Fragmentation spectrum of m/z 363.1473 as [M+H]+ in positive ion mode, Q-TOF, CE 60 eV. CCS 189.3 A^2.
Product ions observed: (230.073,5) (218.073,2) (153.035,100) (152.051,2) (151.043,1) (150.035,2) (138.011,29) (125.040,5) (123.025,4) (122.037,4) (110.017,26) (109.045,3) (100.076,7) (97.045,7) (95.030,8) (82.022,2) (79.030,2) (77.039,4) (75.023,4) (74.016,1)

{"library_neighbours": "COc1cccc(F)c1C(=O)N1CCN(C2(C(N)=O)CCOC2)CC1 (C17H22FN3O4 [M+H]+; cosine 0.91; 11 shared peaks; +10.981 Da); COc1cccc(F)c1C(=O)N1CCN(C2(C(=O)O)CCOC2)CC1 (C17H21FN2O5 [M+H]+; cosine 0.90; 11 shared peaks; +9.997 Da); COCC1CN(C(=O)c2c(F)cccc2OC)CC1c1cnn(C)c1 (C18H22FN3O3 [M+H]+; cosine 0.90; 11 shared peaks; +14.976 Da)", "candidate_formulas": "C17H19FN4O4 (+2.7 ppm), C19H26Cl2F2 (+5.7 ppm), C11H24ClFN4O6 (+8.8 ppm), C10H24FN4O7P (+9.3 ppm), C15H18F4N4O2 (+9.5 ppm); 95 CHNOPSFCl formulas within 10 ppm", "formula": "C17H19FN4O4", "fragments": "230.073 C12H9FN3O+; 153.035 C8H6FO2+; 125.040 C7H6FO+; 123.025 C7H4FO+; 100.076 C5H10NO+; 97.045 C6H6F+; 95.030 C6H4F+; 75.023 C6H3+", "diagnostic_ions": "109.045 = fluorobenzyl, 100.076 = methylene-morpholinium", "smiles": "COc1cccc(F)c1C(=O)Nc1ccn(CC(=O)N2CCOCC2)n1"}
